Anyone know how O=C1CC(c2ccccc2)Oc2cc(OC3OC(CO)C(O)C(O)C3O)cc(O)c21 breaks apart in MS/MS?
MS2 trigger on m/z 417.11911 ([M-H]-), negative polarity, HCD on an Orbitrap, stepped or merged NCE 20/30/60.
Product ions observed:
Ion m/z	rel_int
151.00366	13
171.04542	5
211.07692	10
213.05641	8
255.06640	100
279.06642	13
297.07746	8
417.12015	8
